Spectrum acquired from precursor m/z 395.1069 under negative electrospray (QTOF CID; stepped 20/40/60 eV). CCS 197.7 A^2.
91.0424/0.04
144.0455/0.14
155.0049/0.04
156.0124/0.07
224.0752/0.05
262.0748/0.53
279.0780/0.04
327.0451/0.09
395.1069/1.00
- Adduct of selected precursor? [M-H]-
- Which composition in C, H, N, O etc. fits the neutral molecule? C21H20N2O4S
- formula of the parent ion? C21H19N2O4S-
- functional_groups: amide, sulfone, benzene ring, pyridine
- Inferred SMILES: O=C(Nc1cccc(S(=O)(=O)C2CCCC2)c1)c1c[nH]c2ccccc2c1=O
